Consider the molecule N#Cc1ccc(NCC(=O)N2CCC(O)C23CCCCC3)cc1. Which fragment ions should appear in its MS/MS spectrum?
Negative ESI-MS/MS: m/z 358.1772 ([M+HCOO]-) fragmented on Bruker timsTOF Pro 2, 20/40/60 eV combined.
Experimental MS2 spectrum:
mass	Abund	Annotation
312.1717	1000	C18H22N3O2-
157.0405	133	C9H5N2O-
102.0343	105	C7H4N-
174.0670	72	C9H8N3O-
256.1449	51	C15H18N3O-
131.0621	34	C8H7N2-
290.1512	32
284.1399	30	C16H18N3O2-
